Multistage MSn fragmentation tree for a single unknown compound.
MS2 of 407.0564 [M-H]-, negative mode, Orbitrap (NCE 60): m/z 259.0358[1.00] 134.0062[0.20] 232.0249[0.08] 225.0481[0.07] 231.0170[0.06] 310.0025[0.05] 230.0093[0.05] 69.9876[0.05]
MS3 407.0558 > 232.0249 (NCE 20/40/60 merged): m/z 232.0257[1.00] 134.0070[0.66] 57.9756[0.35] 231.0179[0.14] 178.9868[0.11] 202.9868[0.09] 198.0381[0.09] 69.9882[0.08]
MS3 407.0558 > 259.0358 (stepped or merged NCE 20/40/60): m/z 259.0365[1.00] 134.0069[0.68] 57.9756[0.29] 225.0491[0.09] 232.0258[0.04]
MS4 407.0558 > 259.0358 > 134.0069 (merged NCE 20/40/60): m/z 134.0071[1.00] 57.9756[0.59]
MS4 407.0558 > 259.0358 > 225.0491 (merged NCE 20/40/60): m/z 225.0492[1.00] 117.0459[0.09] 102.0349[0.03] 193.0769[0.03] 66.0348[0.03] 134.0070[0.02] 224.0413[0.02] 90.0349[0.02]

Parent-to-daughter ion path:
C18H19N2O3S3- -(C6H9NO3S)-> C12H10NS2-
C18H19N2O3S3- -(C5H8O3S)-> C13H11N2S2- -(C6H7NS)-> C7H4NS-
C18H19N2O3S3- -(C5H8O3S)-> C13H11N2S2- -(H2S)-> C13H9N2S-
{"formula": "C18H20N2O3S3", "smiles": "CSc1ccccc1NS(=O)(=O)c1cc2c(s1)CCN(C(=O)C1CC1)C2", "name": "5-CYCLOPROPANECARBONYL-N-[2-(METHYLSULFANYL)PHENYL]-4H,5H,6H,7H-THIENO[3,2-C]PYRIDINE-2-SULFONAMIDE"}
